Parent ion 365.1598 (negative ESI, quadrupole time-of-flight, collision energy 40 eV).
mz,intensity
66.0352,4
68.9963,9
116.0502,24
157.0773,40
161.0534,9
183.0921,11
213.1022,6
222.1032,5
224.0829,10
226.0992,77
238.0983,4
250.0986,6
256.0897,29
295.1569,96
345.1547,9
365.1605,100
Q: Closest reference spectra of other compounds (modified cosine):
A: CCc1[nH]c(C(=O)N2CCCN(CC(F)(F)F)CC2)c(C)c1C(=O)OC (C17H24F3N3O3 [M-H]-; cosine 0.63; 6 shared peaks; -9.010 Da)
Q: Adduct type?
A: [M-H]-
Q: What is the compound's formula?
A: C18H21F3N4O
Q: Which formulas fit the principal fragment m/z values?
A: 295.1569 C17H19N4O-; 226.0992 C13H12N3O-; 157.0773 C10H9N2-
Q: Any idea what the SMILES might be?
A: CC(N1CCN(C(=O)c2cc(Cc3ccccc3)n[nH]2)CC1)C(F)(F)F
